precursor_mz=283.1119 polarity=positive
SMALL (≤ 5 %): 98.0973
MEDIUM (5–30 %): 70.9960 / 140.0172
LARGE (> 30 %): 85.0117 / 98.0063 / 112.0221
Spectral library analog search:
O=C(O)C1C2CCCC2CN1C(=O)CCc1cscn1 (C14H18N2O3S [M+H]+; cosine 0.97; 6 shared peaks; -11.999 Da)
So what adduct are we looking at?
[M+H]+
Formulas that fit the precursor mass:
C13H16ClFN4 (-0.5 ppm), C13H18N2O3S (+2.9 ppm), C13H21ClF2S (+9.1 ppm); 31 CHNOPSFCl formulas within 10 ppm
Give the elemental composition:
C13H18N2O3S
Label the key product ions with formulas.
140.0172 C6H6NOS+; 112.0221 C5H6NS+; 98.0063 C4H4NS+
Proposed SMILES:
CC1CN(C(=O)CCc2cscn2)CCC1C(=O)O
Which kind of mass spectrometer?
Bruker timsTOF Pro 2
Which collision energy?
60 eV
Collision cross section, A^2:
163.8
